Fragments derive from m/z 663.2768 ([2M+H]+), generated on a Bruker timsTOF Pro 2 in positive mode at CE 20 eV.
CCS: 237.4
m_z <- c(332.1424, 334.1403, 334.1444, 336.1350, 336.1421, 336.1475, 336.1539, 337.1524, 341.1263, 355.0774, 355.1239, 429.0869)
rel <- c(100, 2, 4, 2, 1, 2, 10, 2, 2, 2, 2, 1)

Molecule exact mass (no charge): 331.1354. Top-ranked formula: C17H21N3O2S.
